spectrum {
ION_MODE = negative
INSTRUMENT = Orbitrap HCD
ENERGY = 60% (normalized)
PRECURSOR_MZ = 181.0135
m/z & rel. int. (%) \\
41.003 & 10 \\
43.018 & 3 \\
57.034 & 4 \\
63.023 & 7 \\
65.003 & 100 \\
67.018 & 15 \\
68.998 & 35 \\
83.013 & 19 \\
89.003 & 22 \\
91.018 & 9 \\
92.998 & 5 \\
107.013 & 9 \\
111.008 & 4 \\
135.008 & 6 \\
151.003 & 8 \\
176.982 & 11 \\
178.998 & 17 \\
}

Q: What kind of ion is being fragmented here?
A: [M-H]-
Q: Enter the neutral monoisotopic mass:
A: 182.0215
Q: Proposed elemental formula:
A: C8H6O5
Q: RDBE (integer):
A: 6
Q: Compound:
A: 2,4,6-Trihydroxyisophthalaldehyde
Q: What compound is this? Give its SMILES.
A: O=Cc1c(O)cc(O)c(C=O)c1O
Q: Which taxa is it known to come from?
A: Eucalyptus globulus, Bruguiera sexangula and others
